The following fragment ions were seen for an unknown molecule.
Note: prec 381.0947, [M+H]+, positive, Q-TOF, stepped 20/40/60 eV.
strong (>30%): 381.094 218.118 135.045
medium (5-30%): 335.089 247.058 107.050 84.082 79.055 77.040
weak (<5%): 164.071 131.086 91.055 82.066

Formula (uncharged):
C17H20N2O4S2
Common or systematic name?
2-phenyl-2-[4-(thiophene-2-sulfonamido)piperidin-1-yl]acetic acid
Compound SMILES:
O=C(O)C(c1ccccc1)N1CCC(NS(=O)(=O)c2cccs2)CC1
